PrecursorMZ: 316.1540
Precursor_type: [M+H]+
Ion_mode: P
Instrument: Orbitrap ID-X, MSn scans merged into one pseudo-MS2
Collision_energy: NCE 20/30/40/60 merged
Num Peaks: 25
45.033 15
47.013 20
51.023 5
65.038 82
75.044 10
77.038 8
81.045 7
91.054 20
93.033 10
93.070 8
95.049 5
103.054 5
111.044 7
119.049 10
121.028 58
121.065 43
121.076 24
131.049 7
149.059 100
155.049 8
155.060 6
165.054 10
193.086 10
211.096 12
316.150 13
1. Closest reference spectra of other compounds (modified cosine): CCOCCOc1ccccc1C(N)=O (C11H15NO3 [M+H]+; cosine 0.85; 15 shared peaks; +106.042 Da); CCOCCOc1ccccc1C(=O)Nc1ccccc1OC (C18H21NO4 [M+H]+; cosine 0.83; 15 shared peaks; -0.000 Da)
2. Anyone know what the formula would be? C18H21NO4
3. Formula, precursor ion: C18H22NO4+
4. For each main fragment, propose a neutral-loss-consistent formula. 149.059 C9H9O2+, 121.028 C7H5O2+, 65.038 C5H5+
5. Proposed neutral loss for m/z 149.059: C9H13NO2
6. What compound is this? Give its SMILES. COc1ccc(C2(CNC(=O)c3ccco3)CCOCC2)cc1
